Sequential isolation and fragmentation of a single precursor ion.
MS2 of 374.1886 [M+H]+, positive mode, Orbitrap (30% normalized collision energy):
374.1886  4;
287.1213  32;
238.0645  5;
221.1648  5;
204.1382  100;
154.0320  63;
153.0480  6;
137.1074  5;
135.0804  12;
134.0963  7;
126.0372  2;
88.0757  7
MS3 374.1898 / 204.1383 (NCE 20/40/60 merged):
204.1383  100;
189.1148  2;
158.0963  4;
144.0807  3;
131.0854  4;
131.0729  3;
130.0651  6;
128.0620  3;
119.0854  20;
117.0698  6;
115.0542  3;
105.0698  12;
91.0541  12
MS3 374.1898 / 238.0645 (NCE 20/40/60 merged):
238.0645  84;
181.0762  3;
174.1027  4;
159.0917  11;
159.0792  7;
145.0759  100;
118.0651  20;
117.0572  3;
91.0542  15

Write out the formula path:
C20H28N3O2S+, minus C7H10N2OS gives C13H18NO+
- Provide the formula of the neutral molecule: C20H27N3O2S
- Report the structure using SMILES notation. c1(CC(=O)NC(CN2CCOCC2)c2ccc(C)cc2)nc(CC)cs1
